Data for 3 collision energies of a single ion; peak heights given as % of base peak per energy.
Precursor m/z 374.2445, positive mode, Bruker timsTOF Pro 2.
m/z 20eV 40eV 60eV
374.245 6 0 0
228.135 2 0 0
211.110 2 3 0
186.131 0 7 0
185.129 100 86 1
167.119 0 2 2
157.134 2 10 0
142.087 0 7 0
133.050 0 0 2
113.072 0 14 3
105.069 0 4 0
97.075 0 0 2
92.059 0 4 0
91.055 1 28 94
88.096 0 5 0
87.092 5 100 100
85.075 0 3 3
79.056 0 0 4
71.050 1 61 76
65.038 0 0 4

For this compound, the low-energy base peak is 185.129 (C9H17N2O2+) and the high-energy base peak is 87.092 (C4H11N2+).
Q: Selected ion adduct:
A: [M+H]+
Q: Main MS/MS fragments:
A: 185.129 C9H17N2O2+, 157.134 C8H17N2O+, 113.072 C5H9N2O+, 91.055 C7H7+, 87.092 C4H11N2+, 71.050 C4H7O+
Q: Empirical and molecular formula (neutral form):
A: C21H31N3O3
Q: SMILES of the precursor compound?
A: CCCC(Cc1ccccc1)NC(=O)N1CCN(C(=O)C2CCCO2)CC1
